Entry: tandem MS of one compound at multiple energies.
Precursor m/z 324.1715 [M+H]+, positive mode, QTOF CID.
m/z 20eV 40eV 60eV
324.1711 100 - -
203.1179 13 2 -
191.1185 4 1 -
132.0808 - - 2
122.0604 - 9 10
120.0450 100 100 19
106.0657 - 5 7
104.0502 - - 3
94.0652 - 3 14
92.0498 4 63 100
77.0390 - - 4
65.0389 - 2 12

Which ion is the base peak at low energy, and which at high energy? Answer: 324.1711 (C19H22N3O2+) and 92.0498 (C6H6N+), respectively.
Q: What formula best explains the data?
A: C19H21N3O2
Q: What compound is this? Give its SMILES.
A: CCN(C(=O)c1ccc(C)nc1)C1CCN(c2ccccc2)C1=O
